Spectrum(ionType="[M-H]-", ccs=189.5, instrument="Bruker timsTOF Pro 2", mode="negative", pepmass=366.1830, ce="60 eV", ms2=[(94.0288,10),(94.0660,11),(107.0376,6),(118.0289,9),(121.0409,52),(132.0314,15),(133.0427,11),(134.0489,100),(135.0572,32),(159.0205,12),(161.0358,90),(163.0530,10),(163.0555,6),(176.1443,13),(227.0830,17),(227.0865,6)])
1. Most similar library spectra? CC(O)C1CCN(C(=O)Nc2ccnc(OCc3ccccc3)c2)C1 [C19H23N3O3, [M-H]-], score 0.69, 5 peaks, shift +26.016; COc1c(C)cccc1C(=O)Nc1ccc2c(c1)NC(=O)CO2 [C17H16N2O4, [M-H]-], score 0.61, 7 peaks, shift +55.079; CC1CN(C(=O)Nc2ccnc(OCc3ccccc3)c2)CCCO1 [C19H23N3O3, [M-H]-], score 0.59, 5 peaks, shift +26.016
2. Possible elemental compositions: C21H25N3O3 (+1.9 ppm), C18H29ClF3NO (+3.5 ppm), C19H22FN7 (-4.9 ppm), C21H28ClF2N (+6.7 ppm), C11H29N9OS2 (-9.2 ppm); 49 CHNOPSFCl formulas within 10 ppm
3. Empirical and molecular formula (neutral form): C21H25N3O3
4. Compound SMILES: Cc1cc(C(=O)Nc2ccc3c(c2)NC(=O)CO3)c(C)n1C1CCCCC1
5. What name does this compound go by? 1-cyclohexyl-2,5-dimethyl-N-(3-oxo-3,4-dihydro-2H-1,4-benzoxazin-6-yl)-1H-pyrrole-3-carboxamide
